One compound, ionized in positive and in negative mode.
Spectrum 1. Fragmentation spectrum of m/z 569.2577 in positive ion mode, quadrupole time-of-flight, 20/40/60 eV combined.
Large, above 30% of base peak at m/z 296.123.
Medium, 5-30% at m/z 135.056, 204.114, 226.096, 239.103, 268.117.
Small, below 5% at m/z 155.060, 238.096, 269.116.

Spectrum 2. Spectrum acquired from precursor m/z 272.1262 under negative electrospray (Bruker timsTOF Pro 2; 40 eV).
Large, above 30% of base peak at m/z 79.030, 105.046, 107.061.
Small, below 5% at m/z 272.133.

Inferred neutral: 273.1342 from 569.2577 as [2M+Na]+, 273.1335 from 272.1262 as [M-H]-
Give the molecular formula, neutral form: C12H15N7O
Top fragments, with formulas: from the [2M+Na]+ precursor, 296.123 C12H15N7NaO+; 226.096 C11H13N3NaO+; 204.114 C11H14N3O+; 135.056 C7H7N2O+
Output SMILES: O=C(c1cc2n(n1)CCC2)N1CCCC1c1nnn[nH]1
